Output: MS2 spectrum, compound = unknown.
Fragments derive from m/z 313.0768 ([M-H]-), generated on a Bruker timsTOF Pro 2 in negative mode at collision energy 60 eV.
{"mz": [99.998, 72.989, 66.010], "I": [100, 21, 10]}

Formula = C15H14N4O2S
Smiles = c1cc2ccccc2c(CNC(=O)Nc2nncs2)c1OC
Name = 1-[(2-methoxynaphthalen-1-yl)methyl]-3-(1,3,4-thiadiazol-2-yl)urea
